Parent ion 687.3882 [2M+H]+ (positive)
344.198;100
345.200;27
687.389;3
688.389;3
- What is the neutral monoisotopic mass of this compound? 343.1896
- Provide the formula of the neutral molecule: C19H25N3O3
- Instrument: Bruker timsTOF Pro 2
- Energy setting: 20 eV
- CCS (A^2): 255.3
